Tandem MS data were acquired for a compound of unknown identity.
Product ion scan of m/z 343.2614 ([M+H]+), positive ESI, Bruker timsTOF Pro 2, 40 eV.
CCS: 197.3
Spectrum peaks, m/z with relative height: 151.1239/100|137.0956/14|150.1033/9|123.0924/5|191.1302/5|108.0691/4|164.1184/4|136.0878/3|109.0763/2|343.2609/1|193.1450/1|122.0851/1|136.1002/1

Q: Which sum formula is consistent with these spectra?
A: C19H30N6
Q: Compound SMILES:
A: CCc1nn(C)c(CC)c1CN1CCN(c2cc(C)nc(C)n2)CC1
